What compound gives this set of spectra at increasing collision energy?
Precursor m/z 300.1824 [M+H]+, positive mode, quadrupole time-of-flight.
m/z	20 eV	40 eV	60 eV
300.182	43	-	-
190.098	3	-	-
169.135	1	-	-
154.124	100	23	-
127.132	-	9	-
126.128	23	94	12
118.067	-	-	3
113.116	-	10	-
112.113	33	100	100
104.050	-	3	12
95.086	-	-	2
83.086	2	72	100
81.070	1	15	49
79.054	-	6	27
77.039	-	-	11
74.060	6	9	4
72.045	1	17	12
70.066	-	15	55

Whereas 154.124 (C9H16NO+) is the most intense fragment under gentle conditions, 112.113 (C7H14N+) prevails under harsh ones.
Fragments	154.124 C9H16NO+, 126.128 C8H16N+, 112.113 C7H14N+, 104.050 C7H6N+, 83.086 C6H11+, 81.070 C6H9+, 79.054 C6H7+, 77.039 C6H5+
Formula	C16H21N5O
Smiles	CN(C(=O)Cn1nnc(-c2ccccc2)n1)C1CCCCC1
Name	N-cyclohexyl-N-methyl-2-(5-phenyl-2H-1,2,3,4-tetrazol-2-yl)acetamide
